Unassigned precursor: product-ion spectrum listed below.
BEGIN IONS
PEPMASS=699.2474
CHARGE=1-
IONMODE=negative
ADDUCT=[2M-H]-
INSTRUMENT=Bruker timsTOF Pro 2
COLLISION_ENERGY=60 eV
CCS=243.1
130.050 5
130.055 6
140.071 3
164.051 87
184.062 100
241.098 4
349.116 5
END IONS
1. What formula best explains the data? C17H19FN2O5
2. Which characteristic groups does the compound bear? carboxylic acid; amide; lactam; benzene ring; morpholine; aryl fluoride
3. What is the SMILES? O=C(O)C1CN(C(=O)CCN2C(=O)CCc3cc(F)ccc32)CCO1
4. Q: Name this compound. 4-[3-(6-fluoro-2-oxo-1,2,3,4-tetrahydroquinolin-1-yl)propanoyl]morpholine-2-carboxylic acid
